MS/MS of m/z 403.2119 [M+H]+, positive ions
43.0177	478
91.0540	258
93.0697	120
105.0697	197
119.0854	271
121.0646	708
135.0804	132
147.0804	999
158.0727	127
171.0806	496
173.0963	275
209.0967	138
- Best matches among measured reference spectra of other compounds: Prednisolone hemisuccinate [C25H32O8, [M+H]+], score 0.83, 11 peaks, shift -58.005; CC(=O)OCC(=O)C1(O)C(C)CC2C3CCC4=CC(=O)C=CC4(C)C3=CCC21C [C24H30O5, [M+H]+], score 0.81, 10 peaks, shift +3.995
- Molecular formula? C23H30O6
- Based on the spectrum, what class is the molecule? Pregnane steroids
- What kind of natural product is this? Terpenoids / Steroids
- SMILES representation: CC(=O)OCC(=O)C1(O)CCC2C3CCC4=CC(=O)C=CC4(C)C3C(O)CC21C
- Proper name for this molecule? prednisolone acetate
- Known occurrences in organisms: Rehmannia glutinosa
- MS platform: Orbitrap ID-X
- Which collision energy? 60% (normalized)
